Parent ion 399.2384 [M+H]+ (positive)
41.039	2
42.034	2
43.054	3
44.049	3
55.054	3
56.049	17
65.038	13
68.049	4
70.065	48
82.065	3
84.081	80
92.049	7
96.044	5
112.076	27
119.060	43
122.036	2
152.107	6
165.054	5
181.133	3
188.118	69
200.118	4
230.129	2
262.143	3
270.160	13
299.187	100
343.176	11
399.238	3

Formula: C22H30N4O3
Fragments: 299.187 C17H23N4O+, 188.118 C11H14N3+, 119.060 C7H7N2+, 84.081 C5H10N+, 70.065 C4H8N+
Diagnostic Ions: 84.081 = tetrahydropyridinium (piperidine type), 70.065 = pyrrolinium (proline/pyrrolidine immonium)
Groups: amide; carbamate; benzene ring; piperidine; pyrrolidine; imidazole
Smiles: CC(C)(C)OC(=O)N1CCCC(C(=O)N2CCC(n3cnc4ccccc43)C2)C1
Instrument: Orbitrap ID-X, MSn scans merged into one pseudo-MS2
Collision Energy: merged NCE 20/30/40/60
